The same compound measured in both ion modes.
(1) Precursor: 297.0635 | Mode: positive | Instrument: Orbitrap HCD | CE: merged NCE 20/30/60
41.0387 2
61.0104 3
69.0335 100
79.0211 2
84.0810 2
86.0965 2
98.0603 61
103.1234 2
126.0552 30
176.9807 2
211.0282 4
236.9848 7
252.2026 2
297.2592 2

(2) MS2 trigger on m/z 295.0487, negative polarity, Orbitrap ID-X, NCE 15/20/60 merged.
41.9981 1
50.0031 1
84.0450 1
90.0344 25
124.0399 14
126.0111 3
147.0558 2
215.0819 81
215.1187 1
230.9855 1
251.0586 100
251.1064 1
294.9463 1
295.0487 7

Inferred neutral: 296.0562 from 297.0635 as [M+H]+, 296.0560 from 295.0487 as [M-H]-
Which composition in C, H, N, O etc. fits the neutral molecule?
C13H13ClN2O4
Assigned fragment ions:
from the [M+H]+ precursor, 126.0552 C6H8NO2+; 98.0603 C5H8NO+; 69.0335 C4H5O+
What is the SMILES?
O=C(CNC(=O)C1CC1)Nc1ccc(Cl)c(C(=O)O)c1
